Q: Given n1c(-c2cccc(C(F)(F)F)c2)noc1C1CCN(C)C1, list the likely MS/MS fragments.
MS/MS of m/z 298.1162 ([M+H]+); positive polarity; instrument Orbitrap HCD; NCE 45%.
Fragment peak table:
<pre>
84.080 = 100.0
69.033 = 30.1
82.065 = 24.4
112.075 = 20.2
55.054 = 14.1
44.049 = 12.2
94.065 = 7.6
42.034 = 7.2
213.027 = 3.1
110.060 = 2.2
</pre>
